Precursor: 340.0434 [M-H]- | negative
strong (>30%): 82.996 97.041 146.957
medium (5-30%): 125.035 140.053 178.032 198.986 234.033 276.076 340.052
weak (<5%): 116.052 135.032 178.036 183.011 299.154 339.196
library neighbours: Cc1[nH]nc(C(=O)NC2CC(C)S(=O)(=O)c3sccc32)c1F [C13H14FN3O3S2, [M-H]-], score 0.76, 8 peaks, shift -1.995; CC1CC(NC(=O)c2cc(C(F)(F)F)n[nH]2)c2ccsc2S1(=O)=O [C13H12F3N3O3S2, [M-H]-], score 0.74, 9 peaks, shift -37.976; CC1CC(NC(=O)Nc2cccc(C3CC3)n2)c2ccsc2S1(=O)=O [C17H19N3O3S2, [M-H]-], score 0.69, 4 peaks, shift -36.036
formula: C13H15N3O4S2
smiles: CC1CC(NC(=O)c2cc(O)n(C)n2)c2ccsc2S1(=O)=O
instrument: Bruker timsTOF Pro 2
collision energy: 40 eV
ccs: 183.5
